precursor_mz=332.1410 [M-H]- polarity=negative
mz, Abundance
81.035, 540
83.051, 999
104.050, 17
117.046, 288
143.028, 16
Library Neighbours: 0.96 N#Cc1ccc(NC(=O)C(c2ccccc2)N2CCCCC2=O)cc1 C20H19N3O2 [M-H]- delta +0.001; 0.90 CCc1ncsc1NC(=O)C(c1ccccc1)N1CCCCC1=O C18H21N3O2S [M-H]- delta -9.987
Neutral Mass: 333.1477
Candidate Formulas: C20H19N3O2 (+1.6 ppm), C12H23F4N3OS (-4.6 ppm), C15H19F4N3O (+5.6 ppm), C13H16FN9O (+6.3 ppm), C13H24N3O5P (+8.8 ppm); 47 CHNOPSFCl formulas within 10 ppm
Formula: C20H19N3O2
Rdbe: 13
Name: N-(3-cyanophenyl)-2-(2-oxopiperidin-1-yl)-2-phenylacetamide
Smiles: N#Cc1cccc(NC(=O)C(c2ccccc2)N2CCCCC2=O)c1
Instrument: Bruker timsTOF Pro 2
Collision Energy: 40 eV
Ccs: 185.3
